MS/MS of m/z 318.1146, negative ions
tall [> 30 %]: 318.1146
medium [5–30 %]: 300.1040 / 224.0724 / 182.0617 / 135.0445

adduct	[M-H]-
formula	C17H18FNO4
neutral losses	H2O (water) to 300.1040
smiles	COc1ccc(C(=O)NCC2(O)CCCc3occc32)cc1F
instrument	Orbitrap ID-X
collision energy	NCE 20%
